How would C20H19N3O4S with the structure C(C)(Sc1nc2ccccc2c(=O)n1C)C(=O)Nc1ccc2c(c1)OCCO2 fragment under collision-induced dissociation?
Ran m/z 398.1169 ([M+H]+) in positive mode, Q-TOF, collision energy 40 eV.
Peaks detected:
+++ (>30%) at m/z 247.054,219.059,178.087,146.061.
++ (5-30%) at m/z 249.052,206.082,174.055,163.076,161.060,150.055.
+ (<5%) at m/z 221.058,176.071,159.055,148.073,134.060,122.060.
Collision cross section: 194.6
